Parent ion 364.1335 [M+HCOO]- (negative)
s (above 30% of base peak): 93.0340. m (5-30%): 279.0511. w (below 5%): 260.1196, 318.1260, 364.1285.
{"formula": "C16H21N3O2S", "smiles": "C1CN(Cc2ccc(C#N)cc2)CC1N(C)S(=O)(=O)C1CC1", "name": "N-{1-[(4-cyanophenyl)methyl]pyrrolidin-3-yl}-N-methylcyclopropanesulfonamide", "instrument": "Orbitrap ID-X", "collision_energy": "NCE 30"}
